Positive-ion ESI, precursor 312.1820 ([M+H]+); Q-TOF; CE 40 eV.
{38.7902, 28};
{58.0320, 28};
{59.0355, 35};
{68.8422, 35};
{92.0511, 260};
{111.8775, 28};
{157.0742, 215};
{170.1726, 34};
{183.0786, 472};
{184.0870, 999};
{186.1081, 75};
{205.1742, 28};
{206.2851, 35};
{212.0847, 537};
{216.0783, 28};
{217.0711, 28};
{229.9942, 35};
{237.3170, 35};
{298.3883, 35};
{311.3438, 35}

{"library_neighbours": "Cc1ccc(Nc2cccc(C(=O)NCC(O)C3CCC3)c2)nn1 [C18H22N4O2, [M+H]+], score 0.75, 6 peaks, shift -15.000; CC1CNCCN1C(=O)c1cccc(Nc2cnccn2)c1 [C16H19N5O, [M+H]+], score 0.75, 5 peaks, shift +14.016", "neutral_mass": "311.1746", "candidate_formulas": "C17H21N5O (+0.4 ppm), C14H30FNOS2 (-1.8 ppm), C13H27ClFN3O2 (-9.2 ppm); 20 CHNOPSFCl formulas within 10 ppm", "formula": "C17H21N5O", "fragments": "157.0742 C10H9N2+", "groups": "amide; secondary amine; aniline nitrogen; benzene ring; piperazine", "smiles": "Cc1ccc(Nc2cccc(C(=O)N3CCNCC3C)c2)nn1"}
